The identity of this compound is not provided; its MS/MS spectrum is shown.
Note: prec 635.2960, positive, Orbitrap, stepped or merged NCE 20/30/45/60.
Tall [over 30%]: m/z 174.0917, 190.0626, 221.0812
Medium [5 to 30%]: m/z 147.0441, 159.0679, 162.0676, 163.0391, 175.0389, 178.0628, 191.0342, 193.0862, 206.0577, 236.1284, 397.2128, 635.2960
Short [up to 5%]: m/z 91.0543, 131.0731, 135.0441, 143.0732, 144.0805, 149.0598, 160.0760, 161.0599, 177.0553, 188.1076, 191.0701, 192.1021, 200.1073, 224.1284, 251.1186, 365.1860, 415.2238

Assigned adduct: [M+H]+. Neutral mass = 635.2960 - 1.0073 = 634.2887 Da.
Formula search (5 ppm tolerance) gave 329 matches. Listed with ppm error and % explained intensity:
C33H44F2N2O6S -0.1 ppm, 98%
C35H42N2O9 -0.5 ppm, 99%
C31H38F4N6O4 -0.5 ppm, 100%
Equal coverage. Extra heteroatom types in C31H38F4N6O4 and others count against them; C35H42N2O9 stands (-0.5 ppm, RDBE 16).
What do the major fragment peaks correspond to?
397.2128 C23H29N2O4+, loss of C12H14O5
221.0812 C12H13O4+, loss of C23H30N2O5
206.0577 C11H10O4+, loss of C24H33N2O5
193.0862 C11H13O3+, loss of C24H30N2O6
190.0626 C11H10O3+, loss of C24H33N2O6
178.0628 C10H10O3+, loss of C25H33N2O6
174.0917 C11H12NO+, loss of C24H31NO8
The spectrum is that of rescinnamine, C35H42N2O9, SMILES COC(=O)C1C2CC3c4[nH]c5cc(OC)ccc5c4CCN3CC2CC(OC(=O)C=Cc2cc(OC)c(OC)c(OC)c2)C1OC.
